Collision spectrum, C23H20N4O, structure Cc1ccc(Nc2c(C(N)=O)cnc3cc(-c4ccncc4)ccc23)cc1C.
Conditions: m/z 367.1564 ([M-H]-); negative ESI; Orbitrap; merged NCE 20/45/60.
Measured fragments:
• [367.155,1000] C23H19N4O-
• [349.144,43] C23H17N4-
• [324.149,377] C22H18N3-
• [322.134,134] C22H16N3-
• [220.088,277] C14H10N3-
• [41.998,137] CNO-
